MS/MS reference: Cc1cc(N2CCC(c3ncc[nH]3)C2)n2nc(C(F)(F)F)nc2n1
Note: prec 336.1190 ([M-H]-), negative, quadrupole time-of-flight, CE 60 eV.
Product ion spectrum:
107.062, int 100 (C6H7N2-)
151.024, int 55
160.063, int 39 (C7H6N5-)
133.052, int 38 (C6H5N4-)
106.054, int 11
254.066, int 8 (C10H7F3N5-)
216.048, int 6 (C7H5F3N5-)
175.026, int 6
240.050, int 5 (C9H5F3N5-)
91.031, int 4 (C5H3N2-)
215.054, int 3 (C8H6F3N4-)
186.079, int 3 (C9H8N5-)
Ion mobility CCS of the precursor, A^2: 177.4
